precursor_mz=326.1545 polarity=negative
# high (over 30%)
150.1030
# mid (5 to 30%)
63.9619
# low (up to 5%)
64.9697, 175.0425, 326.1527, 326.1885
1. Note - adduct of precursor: [M-H]-
2. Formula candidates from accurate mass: C15H25N3O3S (+0.3 ppm), C23H21NO (-1.6 ppm), C15H23ClFN5 (-2.5 ppm), C12H23F2N3O5 (+3.7 ppm), C10H20F3N7O2 (-3.9 ppm); 16 CHNOPSFCl formulas within 5 ppm
3. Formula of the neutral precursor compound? C15H25N3O3S
4. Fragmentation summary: 150.1030 C8H12N3-, 64.9697 HO2S-, 63.9619 O2S-
5. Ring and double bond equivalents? 5
6. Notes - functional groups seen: sulfonamide; piperidine; pyrazole
7. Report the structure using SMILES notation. C(CC1CCCOC1)S(=O)(=O)N1CCCC(c2ccn[nH]2)C1
8. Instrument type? Orbitrap ID-X
9. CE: NCE 30%
